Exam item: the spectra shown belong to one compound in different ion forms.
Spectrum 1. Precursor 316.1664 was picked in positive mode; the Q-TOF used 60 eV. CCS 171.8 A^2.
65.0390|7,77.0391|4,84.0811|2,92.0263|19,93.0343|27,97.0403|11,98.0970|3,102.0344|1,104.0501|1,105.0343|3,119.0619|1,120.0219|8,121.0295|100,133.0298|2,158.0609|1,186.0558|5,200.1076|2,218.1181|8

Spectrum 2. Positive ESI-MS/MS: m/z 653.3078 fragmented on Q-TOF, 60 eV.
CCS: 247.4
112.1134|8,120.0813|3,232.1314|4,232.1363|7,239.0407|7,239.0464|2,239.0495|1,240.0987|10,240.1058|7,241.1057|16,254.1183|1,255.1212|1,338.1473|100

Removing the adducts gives 315.1591 from 316.1664 as [M+H]+; 315.1593 from 653.3078 as [2M+Na]+.
- Give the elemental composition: C17H21N3O3
- MS2 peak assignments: from the [M+H]+ precursor, 218.1181 C13H16NO2+; 121.0295 C7H5O2+; 97.0403 C4H5N2O+; 93.0343 C6H5O+; 65.0390 C5H5+
- Which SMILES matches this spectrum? Cc1nc(COc2ccccc2C(=O)N2CCC(C)CC2)no1
